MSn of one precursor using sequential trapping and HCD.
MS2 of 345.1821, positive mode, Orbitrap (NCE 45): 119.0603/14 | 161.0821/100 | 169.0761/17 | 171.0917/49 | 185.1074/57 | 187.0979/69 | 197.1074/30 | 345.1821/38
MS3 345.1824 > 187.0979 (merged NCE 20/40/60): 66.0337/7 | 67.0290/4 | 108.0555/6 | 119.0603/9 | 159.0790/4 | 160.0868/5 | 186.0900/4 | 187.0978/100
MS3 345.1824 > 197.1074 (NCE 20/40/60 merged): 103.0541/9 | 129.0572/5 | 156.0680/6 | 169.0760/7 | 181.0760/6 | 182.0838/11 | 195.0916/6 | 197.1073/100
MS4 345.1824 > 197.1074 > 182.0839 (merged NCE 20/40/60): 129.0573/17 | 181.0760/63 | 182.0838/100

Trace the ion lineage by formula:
C20H21N6+ -(C10H10N2)-> C10H11N4+
C20H21N6+ -(C7H8N4)-> C13H13N2+ -(CH3)-> C12H10N2+
{"adduct": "[M+H]+", "formula": "C20H20N6", "smiles": "c12ccnn1c(N1CC(n3c(C4CC4)nc4ccccc43)C1)cc(C)n2"}
